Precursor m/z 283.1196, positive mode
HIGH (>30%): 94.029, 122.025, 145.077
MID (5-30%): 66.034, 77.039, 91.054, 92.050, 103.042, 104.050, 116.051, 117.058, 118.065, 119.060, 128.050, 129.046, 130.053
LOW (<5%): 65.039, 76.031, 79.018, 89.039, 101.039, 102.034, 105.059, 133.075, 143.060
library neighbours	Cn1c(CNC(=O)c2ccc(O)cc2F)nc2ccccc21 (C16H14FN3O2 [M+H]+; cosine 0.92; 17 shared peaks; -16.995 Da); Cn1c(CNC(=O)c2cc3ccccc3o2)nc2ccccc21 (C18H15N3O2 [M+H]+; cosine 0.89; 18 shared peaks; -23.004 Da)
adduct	[M+H]+
candidate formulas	C15H14N4O2 (+2.3 ppm), C15H22OS2 (+4.0 ppm), C9H16F2N4O4 (-5.8 ppm); 25 CHNOPSFCl formulas within 10 ppm
formula	C15H14N4O2
smiles	c1cc(C(=O)NCc2nc3ccccc3n2C)cnc1O
instrument	Bruker timsTOF Pro 2
collision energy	60 eV
ccs	168.3
